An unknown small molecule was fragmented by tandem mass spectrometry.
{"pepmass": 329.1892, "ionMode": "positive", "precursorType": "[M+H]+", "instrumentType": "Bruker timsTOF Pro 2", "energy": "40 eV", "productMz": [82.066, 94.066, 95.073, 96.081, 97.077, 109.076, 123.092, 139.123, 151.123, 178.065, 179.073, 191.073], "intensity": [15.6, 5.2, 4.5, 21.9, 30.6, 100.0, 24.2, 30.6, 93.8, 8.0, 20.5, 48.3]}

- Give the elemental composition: C17H21FN6
- SMILES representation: c1(F)ccc(NCc2c(C)nn(CCC)c2C)cc1-c1nc[nH]n1
